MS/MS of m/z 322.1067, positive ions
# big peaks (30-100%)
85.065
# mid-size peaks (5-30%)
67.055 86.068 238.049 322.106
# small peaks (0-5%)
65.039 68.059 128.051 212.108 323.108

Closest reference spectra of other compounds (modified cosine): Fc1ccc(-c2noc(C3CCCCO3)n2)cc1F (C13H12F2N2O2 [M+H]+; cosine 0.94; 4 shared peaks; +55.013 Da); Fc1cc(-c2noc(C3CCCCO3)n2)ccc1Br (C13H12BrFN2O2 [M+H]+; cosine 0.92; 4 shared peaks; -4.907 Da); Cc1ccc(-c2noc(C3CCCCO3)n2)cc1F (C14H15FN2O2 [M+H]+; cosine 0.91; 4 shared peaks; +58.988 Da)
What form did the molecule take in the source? [M+H]+
So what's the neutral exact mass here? 321.0988
Deduce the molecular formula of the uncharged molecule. C14H15F4NO3
What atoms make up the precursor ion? C14H16F4NO3+
Enter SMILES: O=C(CC(F)(F)F)Nc1cc(F)ccc1OCC1CCCO1
Instrument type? Bruker timsTOF Pro 2
Which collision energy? 20 eV
Collision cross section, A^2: 162.8
